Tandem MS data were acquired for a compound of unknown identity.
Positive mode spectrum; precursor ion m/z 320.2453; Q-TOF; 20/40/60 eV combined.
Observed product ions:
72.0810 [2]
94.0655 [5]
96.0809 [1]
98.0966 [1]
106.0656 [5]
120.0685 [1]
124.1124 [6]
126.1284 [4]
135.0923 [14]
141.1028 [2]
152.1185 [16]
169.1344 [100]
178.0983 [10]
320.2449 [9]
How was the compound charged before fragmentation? [M+H]+
Neutral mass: 319.2372
Precursor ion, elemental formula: C17H30N5O+
Main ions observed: 178.0983 C9H12N3O+, 169.1344 C9H17N2O+, 152.1185 C8H14N3+, 135.0923 C8H11N2+, 124.1124 C8H14N+
Propose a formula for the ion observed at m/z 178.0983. C9H12N3O+
What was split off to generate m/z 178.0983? C8H18N2
Assigned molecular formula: C17H29N5O
Degree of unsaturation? 6
Groups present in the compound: tertiary amine; aniline nitrogen; urea; pyridine; piperidine
What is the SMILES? CCN1CCCC(CNC(=O)NCc2cccc(N(C)C)n2)C1
